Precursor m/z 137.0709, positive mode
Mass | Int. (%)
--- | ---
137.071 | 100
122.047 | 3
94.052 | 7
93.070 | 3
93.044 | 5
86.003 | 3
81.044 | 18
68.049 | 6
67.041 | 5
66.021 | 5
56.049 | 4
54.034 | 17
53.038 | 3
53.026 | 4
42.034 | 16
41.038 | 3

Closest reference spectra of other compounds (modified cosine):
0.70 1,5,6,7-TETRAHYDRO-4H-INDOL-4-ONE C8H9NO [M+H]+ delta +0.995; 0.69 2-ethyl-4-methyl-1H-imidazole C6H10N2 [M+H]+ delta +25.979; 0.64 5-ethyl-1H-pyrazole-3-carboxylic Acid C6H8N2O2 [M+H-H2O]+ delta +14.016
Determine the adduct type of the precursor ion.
[M+H-H2O]+
State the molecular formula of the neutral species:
C7H10N2O2
Label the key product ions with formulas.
94.052 C5H6N2+; 81.044 C4H5N2+; 66.021 C3H2N2+
Which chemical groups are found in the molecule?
carboxylic acid; pyrazole
2D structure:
CCc1cc(C(=O)O)nn1C
Library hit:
5-ethyl-1-methyl-1H-pyrazole-3-carboxylic acid
MS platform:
Orbitrap ID-X, MSn scans merged into one pseudo-MS2
Which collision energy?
merged NCE 20/40/45/60
